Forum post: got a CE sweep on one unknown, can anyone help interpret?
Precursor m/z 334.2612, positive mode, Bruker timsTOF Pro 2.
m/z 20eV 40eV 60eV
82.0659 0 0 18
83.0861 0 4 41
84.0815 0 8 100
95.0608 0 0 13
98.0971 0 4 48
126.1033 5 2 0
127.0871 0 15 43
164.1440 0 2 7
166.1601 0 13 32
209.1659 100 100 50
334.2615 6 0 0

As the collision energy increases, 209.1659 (C12H21N2O+) gives way to 84.0815 (C5H10N+) as the dominant ion.
{"adduct": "[M+H]+", "fragments": "209.1659 C12H21N2O+; 166.1601 C11H20N+; 127.0871 C6H11N2O+; 98.0971 C6H12N+; 95.0608 C5H7N2+; 84.0815 C5H10N+; 83.0861 C6H11+; 82.0659 C5H8N+", "formula": "C18H31N5O", "smiles": "c1ccn(CCN(C)C(=O)NC2CCN(CC3CCCC3)CC2)n1"}
